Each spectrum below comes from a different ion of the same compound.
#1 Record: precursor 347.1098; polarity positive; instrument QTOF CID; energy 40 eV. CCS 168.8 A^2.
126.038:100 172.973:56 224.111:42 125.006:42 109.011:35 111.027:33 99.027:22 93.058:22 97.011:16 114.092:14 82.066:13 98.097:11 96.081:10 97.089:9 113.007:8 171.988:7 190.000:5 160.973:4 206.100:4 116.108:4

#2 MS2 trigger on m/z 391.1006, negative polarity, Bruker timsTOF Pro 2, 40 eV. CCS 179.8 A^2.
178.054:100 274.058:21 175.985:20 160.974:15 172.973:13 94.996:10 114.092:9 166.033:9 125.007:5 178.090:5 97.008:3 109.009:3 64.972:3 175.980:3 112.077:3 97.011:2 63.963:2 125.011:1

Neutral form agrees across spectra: 346.1025 from 347.1098 as [M+H]+; 346.1024 from 391.1006 as [M+HCOO]-.
Question: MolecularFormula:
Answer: C14H22N2O4S2
Question: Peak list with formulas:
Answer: from the [M+HCOO]- precursor, 274.058 C11H16NO3S2-; 178.054 C6H12NO3S-; 175.985 C5H6NO2S2-; 172.973 C6H5O2S2-; 160.974 C5H5O2S2-
Question: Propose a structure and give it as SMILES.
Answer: CC(=O)NCCc1ccc(S(=O)(=O)N2CC(C)C(CO)C2)s1
